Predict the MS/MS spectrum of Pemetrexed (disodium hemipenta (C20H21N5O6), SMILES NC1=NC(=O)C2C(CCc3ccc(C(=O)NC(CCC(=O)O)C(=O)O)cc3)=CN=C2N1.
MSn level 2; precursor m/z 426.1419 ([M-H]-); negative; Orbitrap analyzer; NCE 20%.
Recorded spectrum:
mz & Relative \\
426.140 & 999 \\
408.130 & 61 \\
382.152 & 40 \\
339.145 & 21 \\
297.098 & 537 \\
128.035 & 32 \\
